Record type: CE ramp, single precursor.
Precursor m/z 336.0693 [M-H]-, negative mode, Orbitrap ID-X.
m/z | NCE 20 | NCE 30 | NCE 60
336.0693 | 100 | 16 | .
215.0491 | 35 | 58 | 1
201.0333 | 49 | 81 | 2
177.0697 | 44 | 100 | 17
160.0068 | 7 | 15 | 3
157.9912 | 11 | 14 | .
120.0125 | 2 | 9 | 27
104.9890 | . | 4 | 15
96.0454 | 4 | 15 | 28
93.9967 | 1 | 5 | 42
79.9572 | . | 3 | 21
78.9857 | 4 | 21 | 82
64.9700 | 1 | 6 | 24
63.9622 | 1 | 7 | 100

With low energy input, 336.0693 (C11H18N3O5S2-) is the prominent product ion; with high energy input, 63.9622 (O2S-) is.
FRAGMENTS	215.0491 C8H11N2O3S-; 201.0333 C7H9N2O3S-; 177.0697 C6H13N2O2S-; 160.0068 C5H6NO3S-; 157.9912 C5H4NO3S-; 120.0125 C3H6NO2S-; 104.9890 C2H3NO2S-; 96.0454 C5H6NO-
FORMULA	C11H19N3O5S2
SMILES	Cc1cc(CS(=O)(=O)N2CCN(S(C)(=O)=O)C(C)C2)on1
